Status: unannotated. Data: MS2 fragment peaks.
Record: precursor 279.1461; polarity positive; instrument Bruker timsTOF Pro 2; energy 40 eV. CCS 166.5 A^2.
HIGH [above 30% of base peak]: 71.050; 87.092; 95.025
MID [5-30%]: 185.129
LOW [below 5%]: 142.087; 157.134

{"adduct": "[M+H]+", "precursor_ion": "C13H19N4O3+", "fragments": "185.129 C9H17N2O2+; 95.025 C4H3N2O+; 87.092 C4H11N2+; 71.050 C4H7O+", "formula": "C13H18N4O3", "rdbe": "7", "smiles": "C1CN(C(=O)C2CCCO2)CCN1C(=O)c1cn[nH]c1"}
